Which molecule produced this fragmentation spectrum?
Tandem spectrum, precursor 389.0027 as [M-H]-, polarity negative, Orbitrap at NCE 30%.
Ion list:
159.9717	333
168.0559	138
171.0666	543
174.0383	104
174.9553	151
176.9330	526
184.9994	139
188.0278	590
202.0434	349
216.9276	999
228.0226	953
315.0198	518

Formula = C17H12Cl2N4OS
Smiles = O=C(CSc1ccc(-c2cccnc2)nn1)Nc1cc(Cl)ccc1Cl
